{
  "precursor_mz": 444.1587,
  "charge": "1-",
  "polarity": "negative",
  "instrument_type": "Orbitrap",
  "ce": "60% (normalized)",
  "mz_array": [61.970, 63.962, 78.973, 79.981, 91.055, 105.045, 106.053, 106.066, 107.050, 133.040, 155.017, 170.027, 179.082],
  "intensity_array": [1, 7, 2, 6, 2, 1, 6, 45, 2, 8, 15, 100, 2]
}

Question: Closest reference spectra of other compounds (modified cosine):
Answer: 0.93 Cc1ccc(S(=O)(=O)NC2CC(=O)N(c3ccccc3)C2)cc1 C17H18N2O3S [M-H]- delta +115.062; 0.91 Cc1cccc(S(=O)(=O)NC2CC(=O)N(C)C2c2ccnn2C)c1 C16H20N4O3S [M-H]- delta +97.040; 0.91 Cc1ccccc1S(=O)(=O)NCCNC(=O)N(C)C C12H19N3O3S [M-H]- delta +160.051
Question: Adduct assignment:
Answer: [M-H]-
Question: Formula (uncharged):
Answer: C22H27N3O5S
Question: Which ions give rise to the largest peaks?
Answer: 170.027 C7H8NO2S-, 155.017 C7H7O2S-, 133.040 C7H5N2O-, 106.066 C7H8N-, 106.053 C6H6N2-, 79.981 H2NO2S-, 63.962 O2S-
Question: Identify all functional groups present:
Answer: amide; sulfonamide; carbamate; benzene ring; piperidine
Question: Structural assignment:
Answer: CCOC(=O)Nc1ccc(NC(=O)C2CCN(S(=O)(=O)c3ccc(C)cc3)CC2)cc1
